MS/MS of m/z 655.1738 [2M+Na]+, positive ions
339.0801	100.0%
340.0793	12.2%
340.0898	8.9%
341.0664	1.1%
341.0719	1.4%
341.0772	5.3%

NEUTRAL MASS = 316.0915
FORMULA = C13H20N2O3S2
RDBE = 5
INSTRUMENT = Bruker timsTOF Pro 2
COLLISION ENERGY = 60 eV
CCS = 248.2
